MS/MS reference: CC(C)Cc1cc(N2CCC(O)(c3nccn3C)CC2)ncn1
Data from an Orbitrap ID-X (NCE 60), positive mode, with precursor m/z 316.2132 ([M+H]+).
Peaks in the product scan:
(83.060 206), (122.071 50), (135.079 42), (163.111 61), (164.118 351), (191.106 316), (192.113 117), (234.160 999)
